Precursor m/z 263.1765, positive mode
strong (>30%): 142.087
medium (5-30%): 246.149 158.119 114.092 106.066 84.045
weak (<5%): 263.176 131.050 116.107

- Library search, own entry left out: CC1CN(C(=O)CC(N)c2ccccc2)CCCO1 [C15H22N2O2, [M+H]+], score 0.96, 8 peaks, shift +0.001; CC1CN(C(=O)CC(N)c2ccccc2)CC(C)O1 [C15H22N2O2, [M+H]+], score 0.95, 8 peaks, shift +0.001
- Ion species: [M+H]+
- Formula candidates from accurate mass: C13H27O3P (-2.1 ppm), C15H22N2O2 (+4.2 ppm), C12H26N2O2S (-8.7 ppm); 8 CHNOPSFCl formulas within 10 ppm
- Which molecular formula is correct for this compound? C15H22N2O2
- Which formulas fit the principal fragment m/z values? 142.087 C7H12NO2+, 106.066 C7H8N+, 84.045 C4H6NO+
- Groups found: amide; primary amine; benzene ring; morpholine
- Structure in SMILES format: CC1CN(C(=O)CC(N)c2ccccc2)C(C)CO1
- Instrument: Bruker timsTOF Pro 2
- CE: 20 eV
